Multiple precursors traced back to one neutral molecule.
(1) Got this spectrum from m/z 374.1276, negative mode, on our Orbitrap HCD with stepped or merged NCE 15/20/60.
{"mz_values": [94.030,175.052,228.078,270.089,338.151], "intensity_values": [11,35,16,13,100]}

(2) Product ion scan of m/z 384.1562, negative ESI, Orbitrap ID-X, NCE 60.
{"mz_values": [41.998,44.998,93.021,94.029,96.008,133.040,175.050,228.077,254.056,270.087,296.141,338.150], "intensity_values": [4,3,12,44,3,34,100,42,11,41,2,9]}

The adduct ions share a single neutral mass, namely 339.1582 from 374.1276 as [M+Cl]-; 339.1580 from 384.1562 as [M+HCOO]-.
State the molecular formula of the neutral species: C19H21N3O3. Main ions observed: from the [M+Cl]- precursor, 338.151 C19H20N3O3-; 228.078 C12H10N3O2-; 175.052 C9H7N2O2-; 94.030 C5H4NO-. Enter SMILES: CC(=O)Nc1cccc(NC(=O)c2ccnc(OC3CCCC3)c2)c1.
